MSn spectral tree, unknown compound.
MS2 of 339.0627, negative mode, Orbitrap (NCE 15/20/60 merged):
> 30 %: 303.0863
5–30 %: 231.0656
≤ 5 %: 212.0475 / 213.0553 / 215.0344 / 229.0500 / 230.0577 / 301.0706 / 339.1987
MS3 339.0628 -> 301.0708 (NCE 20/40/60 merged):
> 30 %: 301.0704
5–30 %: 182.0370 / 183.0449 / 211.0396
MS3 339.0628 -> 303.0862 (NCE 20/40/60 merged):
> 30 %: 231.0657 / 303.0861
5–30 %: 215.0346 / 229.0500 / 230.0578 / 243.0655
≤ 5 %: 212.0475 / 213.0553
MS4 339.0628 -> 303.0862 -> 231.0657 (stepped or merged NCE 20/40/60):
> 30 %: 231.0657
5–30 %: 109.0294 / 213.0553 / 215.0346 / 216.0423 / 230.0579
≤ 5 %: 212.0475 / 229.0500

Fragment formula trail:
C16H16ClO6- -(ClH3)-> C16H13O6-
C16H16ClO6- -(ClH)-> C16H15O6- -(C3H4O2)-> C13H11O4-
Q: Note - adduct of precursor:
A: [M+Cl]-
Q: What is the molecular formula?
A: C16H16O6
Q: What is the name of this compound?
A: (R)-7-(Hydroxymethyl)-7,8-dihydro-6H-dibenzo[b,d]oxocine-3,7,10,11-tetraol
Q: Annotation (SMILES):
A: OCC1(O)COc2cc(O)ccc2-c2cc(O)c(O)cc2C1
Q: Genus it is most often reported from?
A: Biancaea
